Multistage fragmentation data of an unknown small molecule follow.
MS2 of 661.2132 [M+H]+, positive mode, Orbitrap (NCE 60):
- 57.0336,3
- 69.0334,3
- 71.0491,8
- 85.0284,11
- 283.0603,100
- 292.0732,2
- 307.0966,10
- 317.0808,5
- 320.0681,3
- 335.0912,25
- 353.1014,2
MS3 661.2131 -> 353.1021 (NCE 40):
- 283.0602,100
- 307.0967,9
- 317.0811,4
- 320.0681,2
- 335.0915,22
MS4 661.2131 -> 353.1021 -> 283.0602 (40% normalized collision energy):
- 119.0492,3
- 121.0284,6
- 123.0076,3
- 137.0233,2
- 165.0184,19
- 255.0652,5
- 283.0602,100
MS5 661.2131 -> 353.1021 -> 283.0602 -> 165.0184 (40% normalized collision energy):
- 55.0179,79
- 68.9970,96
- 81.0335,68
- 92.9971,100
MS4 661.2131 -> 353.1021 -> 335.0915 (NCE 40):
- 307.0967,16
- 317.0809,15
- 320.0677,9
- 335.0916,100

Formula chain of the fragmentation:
C32H37O15+ -(C12H20O9)-> C20H17O6+ -(C4H6O)-> C16H11O5+
C32H37O15+ -(C12H20O9)-> C20H17O6+ -(H2O)-> C20H15O5+
formula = C32H36O15
class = Phenylpropanoids and polyketides > Isoflavonoids > Isoflavans
smiles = CC1OC(OCC2OC(OCC3(C)C=Cc4c(cc5occ(-c6ccc(O)cc6)c(=O)c5c4O)O3)C(O)C(O)C2O)C(O)C(O)C1O
